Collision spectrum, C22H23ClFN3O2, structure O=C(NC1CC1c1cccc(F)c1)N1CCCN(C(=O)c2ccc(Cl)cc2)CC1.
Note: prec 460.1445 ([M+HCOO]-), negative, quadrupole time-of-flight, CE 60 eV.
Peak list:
- high: 111.001 [C6H4Cl-]
- mid: 154.007 [C7H5ClNO-], 176.052 [C10H7FNO-], 180.021
- low: 237.080 [C12H14ClN2O-]
